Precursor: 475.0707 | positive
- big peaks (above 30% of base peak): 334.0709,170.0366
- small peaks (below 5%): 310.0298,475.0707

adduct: [M+H]+
candidate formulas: C17H20F5N2O2PS2 (+2.2 ppm), C16H18Cl2FN8O2P (-3.6 ppm), C22H19ClN2O6S (-3.8 ppm); 245 CHNOPSFCl formulas within 5 ppm
formula: C22H19ClN2O6S
fragments: 170.0366 C8H9ClNO+
smiles: c1ccccc1S(=O)(=O)N(CC(=O)Nc1ccc2c(c1)OCO2)c1cc(Cl)ccc1OC
instrument: Orbitrap ID-X
collision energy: 15% (normalized)
